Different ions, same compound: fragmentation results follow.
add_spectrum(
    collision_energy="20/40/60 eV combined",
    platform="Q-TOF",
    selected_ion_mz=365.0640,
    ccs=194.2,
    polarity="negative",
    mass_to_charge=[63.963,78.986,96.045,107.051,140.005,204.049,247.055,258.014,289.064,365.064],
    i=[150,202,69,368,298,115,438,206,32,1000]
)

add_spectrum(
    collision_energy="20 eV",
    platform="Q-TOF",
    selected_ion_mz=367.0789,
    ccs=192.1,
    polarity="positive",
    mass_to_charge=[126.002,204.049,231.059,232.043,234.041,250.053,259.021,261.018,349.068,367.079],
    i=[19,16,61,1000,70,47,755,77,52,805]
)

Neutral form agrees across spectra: 366.0713 from 365.0640 as [M-H]-, 366.0716 from 367.0789 as [M+H]+.
1. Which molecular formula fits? C16H18N2O4S2
2. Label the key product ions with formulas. from the [M-H]- precursor, 258.014 C9H10N2O3S2-, 247.055 C12H11N2O2S-, 140.005 C5H4N2OS-, 107.051 C7H7O-, 78.986 CH3O2S-
3. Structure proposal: Cc1ccc(OCc2nc(C(=O)NC3CCS(=O)(=O)C3)cs2)cc1
